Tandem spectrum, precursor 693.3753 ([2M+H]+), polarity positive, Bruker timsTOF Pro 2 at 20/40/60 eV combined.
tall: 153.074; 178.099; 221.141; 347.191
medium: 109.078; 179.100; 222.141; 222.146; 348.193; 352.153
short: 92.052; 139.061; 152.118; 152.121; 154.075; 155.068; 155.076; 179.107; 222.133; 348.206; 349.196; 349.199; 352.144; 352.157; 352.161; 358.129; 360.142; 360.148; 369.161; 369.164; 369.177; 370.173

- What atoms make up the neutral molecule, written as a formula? C18H26N4OS
- Formula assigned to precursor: C36H53N8O2S2+
- Major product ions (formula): 347.191 C18H27N4OS+, 221.141 C11H17N4O+, 178.099 C9H12N3O+
- 2D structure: CCc1sc(C(C)NC(=O)N2CCCc3c(cnn3C)C2)cc1C
- Proper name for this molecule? N-[1-(5-ethyl-4-methylthiophen-2-yl)ethyl]-1-methyl-1H,4H,5H,6H,7H,8H-pyrazolo[4,3-c]azepine-5-carboxamide
